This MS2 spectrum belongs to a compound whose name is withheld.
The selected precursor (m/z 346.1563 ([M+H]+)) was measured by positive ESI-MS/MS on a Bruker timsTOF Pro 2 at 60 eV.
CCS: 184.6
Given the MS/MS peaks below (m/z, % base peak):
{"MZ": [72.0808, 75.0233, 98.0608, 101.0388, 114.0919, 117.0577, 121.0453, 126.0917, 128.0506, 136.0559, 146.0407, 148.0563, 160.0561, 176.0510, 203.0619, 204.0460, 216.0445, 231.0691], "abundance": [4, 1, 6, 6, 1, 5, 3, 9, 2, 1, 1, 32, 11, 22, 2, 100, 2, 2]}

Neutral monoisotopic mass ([M+H]+): 346.1563 - 1.0073 = 345.1490 Da
With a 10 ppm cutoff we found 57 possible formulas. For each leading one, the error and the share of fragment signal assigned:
C18H20FN3O3 +0.4 ppm, 99%
C11H20FN9OS -1.5 ppm, 97%
C10H19N9O5 -5.5 ppm, 98%
best_formula=C18H20FN3O3 ppm_error=+0.4 rdbe=10
The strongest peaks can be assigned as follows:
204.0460 C11H7FNO2+, loss of C7H14N2O
176.0510 C10H7FNO+, loss of C8H14N2O2
160.0561 C10H7FN+, loss of C8H14N2O3
148.0563 C9H7FN+, loss of C9H14N2O3
126.0917 C7H12NO+, loss of C11H9FN2O2
Observed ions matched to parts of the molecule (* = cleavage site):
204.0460 *C(=O)c1c[nH]c2c(C)cc(F)cc2c1=O
176.0510 *c1c[nH]c2c(C)cc(F)cc2c1=O
126.0917 *CCC(=O)N1CCCC1
The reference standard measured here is 6-fluoro-8-methyl-4-oxo-N-[3-oxo-3-(pyrrolidin-1-yl)propyl]-1,4-dihydroquinoline-3-carboxamide, C18H20FN3O3, Cc1cc(F)cc2c(=O)c(C(=O)NCCC(=O)N3CCCC3)c[nH]c12.
